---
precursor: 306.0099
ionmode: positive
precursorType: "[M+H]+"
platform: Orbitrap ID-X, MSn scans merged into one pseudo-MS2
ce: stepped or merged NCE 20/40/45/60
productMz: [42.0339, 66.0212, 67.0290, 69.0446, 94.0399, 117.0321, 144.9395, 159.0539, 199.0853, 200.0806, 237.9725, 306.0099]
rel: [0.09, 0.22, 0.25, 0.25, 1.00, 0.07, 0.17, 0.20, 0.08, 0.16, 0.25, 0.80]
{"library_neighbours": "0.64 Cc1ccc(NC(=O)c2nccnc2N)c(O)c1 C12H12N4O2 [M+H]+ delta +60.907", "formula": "C10H8BrN7", "groups": "pyrazole; pyrimidine; aryl bromide", "smiles": "Nc1nc(-n2cccn2)nc(-n2cccn2)c1Br", "name": "Taminadenant"}
